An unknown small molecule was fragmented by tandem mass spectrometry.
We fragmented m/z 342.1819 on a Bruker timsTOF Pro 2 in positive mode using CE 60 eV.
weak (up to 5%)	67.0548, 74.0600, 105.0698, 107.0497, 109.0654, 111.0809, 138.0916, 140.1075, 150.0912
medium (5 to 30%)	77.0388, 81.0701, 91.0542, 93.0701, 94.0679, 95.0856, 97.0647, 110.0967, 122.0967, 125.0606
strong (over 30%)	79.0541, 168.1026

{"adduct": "[M+H]+", "neutral_mass": "341.1739", "formula": "C19H23N3O3", "rdbe": "10", "smiles": "O=C(O)C12CCCC1CN(Cc1nc(CCc3ccccc3)no1)C2"}
